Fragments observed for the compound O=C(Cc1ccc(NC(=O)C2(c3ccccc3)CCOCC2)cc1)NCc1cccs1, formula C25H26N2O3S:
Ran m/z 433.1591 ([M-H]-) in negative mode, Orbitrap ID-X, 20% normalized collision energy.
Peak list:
132.0444 [46%]
159.0802 [8%]
271.0526 [58%]
433.1567 [100%]
